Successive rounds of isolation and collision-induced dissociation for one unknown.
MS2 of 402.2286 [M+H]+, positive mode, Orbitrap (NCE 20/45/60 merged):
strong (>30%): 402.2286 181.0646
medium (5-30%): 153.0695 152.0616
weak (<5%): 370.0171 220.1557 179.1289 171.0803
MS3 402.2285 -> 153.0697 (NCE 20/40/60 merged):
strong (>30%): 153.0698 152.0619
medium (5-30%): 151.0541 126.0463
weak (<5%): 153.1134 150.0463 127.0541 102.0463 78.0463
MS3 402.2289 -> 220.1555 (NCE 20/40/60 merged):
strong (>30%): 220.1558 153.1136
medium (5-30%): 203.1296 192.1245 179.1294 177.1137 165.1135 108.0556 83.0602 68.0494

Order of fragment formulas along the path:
C24H28N5O+ -(C12H19N5O)-> C12H9+
C24H28N5O+ -(C13H10O)-> C11H18N5+
Question: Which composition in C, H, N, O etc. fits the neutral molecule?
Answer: C24H27N5O
Question: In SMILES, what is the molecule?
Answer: CCNc1cc(C)nc(N2CCN(C(=O)c3ccc(-c4ccccc4)cc3)CC2)n1
